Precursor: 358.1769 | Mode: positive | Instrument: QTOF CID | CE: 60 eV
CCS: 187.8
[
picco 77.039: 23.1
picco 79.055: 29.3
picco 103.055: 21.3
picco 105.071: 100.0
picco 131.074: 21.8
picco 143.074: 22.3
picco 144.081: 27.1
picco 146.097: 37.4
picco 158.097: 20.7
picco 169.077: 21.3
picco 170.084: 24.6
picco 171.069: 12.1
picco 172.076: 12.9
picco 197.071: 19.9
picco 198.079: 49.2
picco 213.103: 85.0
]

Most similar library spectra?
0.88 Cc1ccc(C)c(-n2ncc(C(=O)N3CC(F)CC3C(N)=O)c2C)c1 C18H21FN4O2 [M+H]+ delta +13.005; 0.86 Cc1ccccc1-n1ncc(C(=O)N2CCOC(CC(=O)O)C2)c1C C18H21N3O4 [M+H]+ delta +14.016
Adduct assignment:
[M+H]+
Formulas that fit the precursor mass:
C13H29Cl2N5O2 (-0.6 ppm), C19H23N3O4 (+2.1 ppm), C22H22F3N (-2.3 ppm), C14H29F2N3OS2 (-6.7 ppm); 53 CHNOPSFCl formulas within 10 ppm
Based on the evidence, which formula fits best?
C19H23N3O4
Fragment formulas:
213.103 C13H13N2O+; 198.079 C12H10N2O+; 197.071 C12H9N2O+; 170.084 C11H10N2+; 169.077 C11H9N2+; 105.071 C8H9+; 103.055 C8H7+; 77.039 C6H5+
What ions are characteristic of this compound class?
77.039 = phenyl
Connectivity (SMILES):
Cc1ccc(C)c(-n2ncc(C(=O)N3CCOC(CC(=O)O)C3)c2C)c1
